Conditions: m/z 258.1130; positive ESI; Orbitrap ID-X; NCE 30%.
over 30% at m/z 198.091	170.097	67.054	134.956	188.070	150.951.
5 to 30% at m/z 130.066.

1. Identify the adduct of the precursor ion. [M+H-H2O]+
2. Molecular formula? C15H17NO4
3. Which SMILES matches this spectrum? O=Cc1ccc(NC(C=CC=CCO)CC(=O)O)cc1
